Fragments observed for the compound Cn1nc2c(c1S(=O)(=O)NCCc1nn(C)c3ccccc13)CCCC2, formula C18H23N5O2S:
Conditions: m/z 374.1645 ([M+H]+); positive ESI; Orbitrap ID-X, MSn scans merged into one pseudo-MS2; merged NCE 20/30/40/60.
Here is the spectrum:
{"mz": [137.1072,145.0759,238.0645,95.0603,91.0542,159.0916,118.0650,65.0385,174.1026,68.0494,175.0324,159.0790,117.0572,374.1646,93.0444,42.0338,102.0463,88.0753,119.0602,94.0649],
 "h": [100,87,74,39,28,22,19,10,9,7,6,5,5,5,4,4,4,3,3,3],
 "label": ["C8H13N2+","C9H9N2+","C10H12N3O2S+","C5H7N2+","","C10H11N2+","C8H8N+","","C10H12N3+","","","C9H9N3+","C8H7N+","C18H24N5O2S+","C5H5N2+","C2H4N+","","","C7H7N2+",""]}
